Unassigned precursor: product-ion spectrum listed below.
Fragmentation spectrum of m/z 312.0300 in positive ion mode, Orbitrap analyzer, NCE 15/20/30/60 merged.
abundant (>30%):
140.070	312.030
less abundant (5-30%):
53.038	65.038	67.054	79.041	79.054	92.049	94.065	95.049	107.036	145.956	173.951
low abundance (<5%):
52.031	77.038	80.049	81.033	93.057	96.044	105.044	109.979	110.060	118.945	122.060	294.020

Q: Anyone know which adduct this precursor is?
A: [M+H]+
Q: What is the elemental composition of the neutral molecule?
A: C13H11Cl2N3O2
Q: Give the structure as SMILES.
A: c1cc(CNC(=O)c2c(Cl)cncc2Cl)nc(OC)c1
